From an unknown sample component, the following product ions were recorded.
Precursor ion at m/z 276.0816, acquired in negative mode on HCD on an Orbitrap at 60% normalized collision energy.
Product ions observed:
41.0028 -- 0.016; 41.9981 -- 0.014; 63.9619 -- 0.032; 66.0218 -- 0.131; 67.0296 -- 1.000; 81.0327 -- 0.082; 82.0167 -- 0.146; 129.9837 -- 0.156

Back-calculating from [M-H]-, 276.0816 + 1.0073 yields a neutral mass of 277.0889 Da.
Formula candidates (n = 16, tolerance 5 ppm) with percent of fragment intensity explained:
C11H9F2N7 +0.5 ppm, 77%
C13H15N3O2S +1.4 ppm, 100%
C10H16FN3O3S -2.8 ppm, 100%
C8H10F3N7O -3.7 ppm, 88%
Equal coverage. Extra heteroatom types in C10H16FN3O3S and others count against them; C13H15N3O2S stands (+1.4 ppm, RDBE 8).
So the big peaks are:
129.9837 C3H2N2O2S-, loss of C10H12N
67.0296 C3H3N2-, loss of C10H11NO2S
66.0218 C3H2N2-, loss of C10H12NO2S
63.9619 O2S-, loss of C13H14N3
Parts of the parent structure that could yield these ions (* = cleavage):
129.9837 *S(=O)(=O)c1cn[nH]c1
67.0296 *c1cn[nH]c1
66.0218 *c1cn[nH]c1
Our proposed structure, O=S(=O)(NC1CCCc2ccccc21)c1cn[nH]c1, matches the formula C13H15N3O2S.
